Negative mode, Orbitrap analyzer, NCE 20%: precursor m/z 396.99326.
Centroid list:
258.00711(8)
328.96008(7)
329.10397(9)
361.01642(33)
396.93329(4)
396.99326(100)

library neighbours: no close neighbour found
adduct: [M-H]-
neutral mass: 398.0007
formula: C15H12Cl2N4O3S
precursor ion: C15H11Cl2N4O3S-
groups: amide, methoxy, benzene ring, aryl chloride
smiles: Clc1cccc(Cl)c1-c1noc(C)c1C(=O)Nc1nnc(COC)s1
